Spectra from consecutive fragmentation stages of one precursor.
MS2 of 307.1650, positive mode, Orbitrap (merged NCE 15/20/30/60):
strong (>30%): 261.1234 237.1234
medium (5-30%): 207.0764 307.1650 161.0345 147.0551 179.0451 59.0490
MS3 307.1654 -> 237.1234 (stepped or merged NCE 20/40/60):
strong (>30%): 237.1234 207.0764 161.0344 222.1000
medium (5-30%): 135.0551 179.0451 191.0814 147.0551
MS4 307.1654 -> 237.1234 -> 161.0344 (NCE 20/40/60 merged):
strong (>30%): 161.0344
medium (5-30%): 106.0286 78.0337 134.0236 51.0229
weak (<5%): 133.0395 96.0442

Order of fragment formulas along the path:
C16H23N2O4+ -(C4H6O)-> C12H17N2O3+
Q: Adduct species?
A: [M+H]+
Q: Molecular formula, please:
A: C16H22N2O4
Q: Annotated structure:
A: CCOC(=O)Nc1ccc2c(c1)N(CC)C(=O)C(C)(C)CO2
